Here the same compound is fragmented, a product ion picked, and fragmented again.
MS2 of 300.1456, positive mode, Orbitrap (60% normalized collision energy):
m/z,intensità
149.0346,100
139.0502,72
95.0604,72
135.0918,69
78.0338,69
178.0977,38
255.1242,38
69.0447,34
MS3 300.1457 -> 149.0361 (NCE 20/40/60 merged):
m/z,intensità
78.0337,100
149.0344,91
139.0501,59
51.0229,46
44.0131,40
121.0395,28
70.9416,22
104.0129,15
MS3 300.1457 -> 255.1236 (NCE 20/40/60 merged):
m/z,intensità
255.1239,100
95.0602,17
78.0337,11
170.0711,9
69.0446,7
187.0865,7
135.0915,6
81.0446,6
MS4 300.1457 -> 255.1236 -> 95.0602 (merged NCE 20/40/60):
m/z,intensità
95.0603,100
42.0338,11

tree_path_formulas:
C15H18N5O2+ -(CH3NO)-> C14H15N4O+ -(C9H8N2O)-> C5H7N2+
- What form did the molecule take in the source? [M+H]+
- Empirical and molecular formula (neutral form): C15H17N5O2
- Elucidated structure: n1cc[nH]c1C1CCCN(C(=O)c2ccc(C(N)=O)nc2)C1
- Any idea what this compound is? 5-[3-(1H-imidazol-2-yl)piperidine-1-carbonyl]pyridine-2-carboxamide
